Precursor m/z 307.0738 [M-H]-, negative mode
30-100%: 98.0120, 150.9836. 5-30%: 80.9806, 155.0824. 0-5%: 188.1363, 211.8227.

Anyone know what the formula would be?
C12H15F3N2O2S
Q: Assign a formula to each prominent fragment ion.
155.0824 C7H11N2O2-, 150.9836 C5H2F3S-, 98.0120 C3H2N2O2-, 80.9806 C4HS-
Double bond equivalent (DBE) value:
5
What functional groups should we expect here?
amide, thiophene, trifluoromethyl
Report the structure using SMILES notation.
FC(F)(F)c1cscc1C(=O)NC(C(N)=O)C(C)(C)C
Instrument:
Bruker timsTOF Pro 2
Energy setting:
40 eV
CCS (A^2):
172.1
